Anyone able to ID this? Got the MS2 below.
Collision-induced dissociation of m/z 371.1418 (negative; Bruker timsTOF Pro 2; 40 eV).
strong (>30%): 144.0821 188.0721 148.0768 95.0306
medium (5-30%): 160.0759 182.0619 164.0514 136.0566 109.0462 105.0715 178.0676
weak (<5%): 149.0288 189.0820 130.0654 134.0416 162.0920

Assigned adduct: [M-H]-. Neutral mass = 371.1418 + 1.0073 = 372.1491 Da.
formula_candidates=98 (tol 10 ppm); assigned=C20H21FN2O4; error=+1.5 ppm; rdbe=11
Formulas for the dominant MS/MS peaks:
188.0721 C11H10NO2-, loss of C9H10FNO2
160.0759 C10H10NO-, loss of C10H10FNO3
148.0768 C9H10NO-, loss of C11H10FNO3
144.0821 C10H10N-, loss of C10H10FNO4
95.0306 C6H4F-, loss of C14H16N2O4
Substructures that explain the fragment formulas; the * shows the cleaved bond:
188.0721 *C(=O)CNC(=O)c1ccc(C)c(C)c1
160.0759 *CNC(=O)c1ccc(C)c(C)c1
148.0768 *NC(=O)c1ccc(C)c(C)c1
95.0306 *c1ccc(F)cc1
The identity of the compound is Cc1ccc(C(=O)NCC(=O)N(CC(=O)O)Cc2ccc(F)cc2)cc1C, formula C20H21FN2O4.
